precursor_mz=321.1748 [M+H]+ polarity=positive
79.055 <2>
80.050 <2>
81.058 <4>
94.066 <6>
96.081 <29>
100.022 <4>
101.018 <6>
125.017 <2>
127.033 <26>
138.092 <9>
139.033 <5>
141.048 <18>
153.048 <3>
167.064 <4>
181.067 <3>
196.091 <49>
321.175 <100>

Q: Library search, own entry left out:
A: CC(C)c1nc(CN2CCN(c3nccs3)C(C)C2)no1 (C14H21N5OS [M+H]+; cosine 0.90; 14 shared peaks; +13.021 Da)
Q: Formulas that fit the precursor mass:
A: C16H24N4OS (+1.4 ppm), C15H29ClN2OS (-4.3 ppm), C20H26ClF (-9.9 ppm); 27 CHNOPSFCl formulas within 10 ppm
Q: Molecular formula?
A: C16H24N4OS
Q: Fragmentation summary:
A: 196.091 C9H14N3S+; 141.048 C6H9N2S+; 138.092 C8H12NO+; 127.033 C5H7N2S+; 96.081 C6H10N+
Q: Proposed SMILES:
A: CC1CN(Cc2ncc(C(C)(C)C)o2)CCN1c1nccs1
Q: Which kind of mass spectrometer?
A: Bruker timsTOF Pro 2
Q: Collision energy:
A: 20/40/60 eV combined
Q: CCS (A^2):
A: 182.2
